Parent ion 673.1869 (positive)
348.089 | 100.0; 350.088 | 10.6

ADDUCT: [2M+Na]+
NEUTRAL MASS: 325.0984
FORMULA: C15H19NO5S
PRECURSOR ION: C30H38N2NaO10S2+
FRAGMENTS: 348.089 C15H19NNaO5S+
INSTRUMENT: Bruker timsTOF Pro 2
COLLISION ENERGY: 60 eV
CCS: 254.0
